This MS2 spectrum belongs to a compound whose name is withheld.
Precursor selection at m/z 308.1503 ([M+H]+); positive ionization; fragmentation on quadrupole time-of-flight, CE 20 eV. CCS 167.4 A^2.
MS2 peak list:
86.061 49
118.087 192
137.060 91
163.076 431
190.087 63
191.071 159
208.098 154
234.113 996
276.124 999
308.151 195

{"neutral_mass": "307.1420", "precursor_ion": "C16H22NO5+", "fragments": "276.124 C15H18NO4+, 234.113 C13H16NO3+, 163.076 C10H11O2+", "formula": "C16H21NO5", "rdbe": "7", "smiles": "COC(=O)CC(C)NC(=O)C1COc2cc(OC)ccc2C1"}
